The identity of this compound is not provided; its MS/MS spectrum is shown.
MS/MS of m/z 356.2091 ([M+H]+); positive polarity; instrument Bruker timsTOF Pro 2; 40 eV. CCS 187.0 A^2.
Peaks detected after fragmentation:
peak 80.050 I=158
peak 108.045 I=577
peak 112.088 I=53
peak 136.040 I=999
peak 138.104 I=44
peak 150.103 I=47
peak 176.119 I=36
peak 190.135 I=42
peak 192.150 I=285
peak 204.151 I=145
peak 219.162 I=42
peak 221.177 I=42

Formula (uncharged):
C19H25N5O2
In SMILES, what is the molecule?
N1(C(=O)c2ncoc2C2CC2)CC(c2nc(C(C)C)n[nH]2)C(C2CC2)C1
